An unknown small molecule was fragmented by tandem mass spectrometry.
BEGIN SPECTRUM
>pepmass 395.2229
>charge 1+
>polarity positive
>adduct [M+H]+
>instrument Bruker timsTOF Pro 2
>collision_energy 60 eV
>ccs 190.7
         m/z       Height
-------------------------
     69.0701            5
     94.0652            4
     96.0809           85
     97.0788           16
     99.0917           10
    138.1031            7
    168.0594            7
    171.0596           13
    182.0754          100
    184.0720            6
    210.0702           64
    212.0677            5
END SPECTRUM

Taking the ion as [M+H]+, the neutral mass is 395.2229 - 1.0073 = 394.2156 Da.
Mass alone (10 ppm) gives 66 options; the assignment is C18H30N6O2S, error +1.3 ppm, RDBE 7.
Annotated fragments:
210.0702 C9H12N3OS+, loss of C9H19N3O
182.0754 C8H12N3S+, loss of C10H19N3O2
171.0596 C7H11N2OS+, loss of C11H20N4O
168.0594 C7H10N3S+, loss of C11H21N3O2
138.1031 C7H12N3+, loss of C11H19N3O2S
99.0917 C5H11N2+, loss of C13H20N4O2S
96.0809 C6H10N+, loss of C12H21N5O2S
Substructures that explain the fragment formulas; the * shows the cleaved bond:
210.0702 *C(=O)CSc1nnc2n1CCCCC2
182.0754 *CSc1nnc2n1CCCCC2
171.0596 *CN1CCN(C(=O)CS*)CC1
168.0594 *Sc1nnc2n1CCCCC2
Candidate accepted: CC(C)NC(=O)CN1CCN(C(=O)CSc2nnc3n2CCCCC3)CC1, C18H30N6O2S.
